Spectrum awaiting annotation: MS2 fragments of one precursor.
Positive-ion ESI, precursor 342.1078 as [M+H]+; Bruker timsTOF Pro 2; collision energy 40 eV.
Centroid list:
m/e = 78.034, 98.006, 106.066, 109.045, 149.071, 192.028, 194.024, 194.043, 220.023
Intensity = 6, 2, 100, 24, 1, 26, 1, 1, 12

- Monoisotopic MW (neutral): 341.0998
- Proposed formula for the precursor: C18H17FN3OS+
- What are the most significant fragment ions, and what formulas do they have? 220.023 C11H7FNOS+; 192.028 C10H7FNS+; 109.045 C7H6F+; 106.066 C7H8N+; 78.034 C5H4N+
- Assignment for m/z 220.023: C11H7FNOS+
- Mass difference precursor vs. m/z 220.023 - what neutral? C7H10N2
- Any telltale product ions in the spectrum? 109.045 = fluorobenzyl
- Formula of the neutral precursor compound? C18H16FN3OS
- What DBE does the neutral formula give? 12
- Predicted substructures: amide, benzene ring, pyridine, thiazole, aryl fluoride
- Structure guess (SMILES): O=C(NCCc1ccccn1)c1cnc(Cc2ccc(F)cc2)s1
